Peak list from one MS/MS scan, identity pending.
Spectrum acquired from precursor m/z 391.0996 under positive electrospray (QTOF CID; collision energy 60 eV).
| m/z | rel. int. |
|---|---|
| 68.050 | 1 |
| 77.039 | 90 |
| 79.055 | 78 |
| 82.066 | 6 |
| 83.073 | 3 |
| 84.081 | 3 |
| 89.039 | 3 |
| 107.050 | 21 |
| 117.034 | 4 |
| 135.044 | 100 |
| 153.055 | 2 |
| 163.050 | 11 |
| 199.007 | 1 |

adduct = [M+H]+
precursor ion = C15H23N2O6S2+
formula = C15H22N2O6S2
rdbe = 6
groups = carboxylic acid, sulfonamide, benzene ring, piperidine
smiles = O=S(=O)(c1ccc(C(=O)O)c(C)c1)N1CCCC(S(=O)(=O)N(C)C)C1
name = 4-{[3-(dimethylsulfamoyl)piperidin-1-yl]sulfonyl}-2-methylbenzoic acid
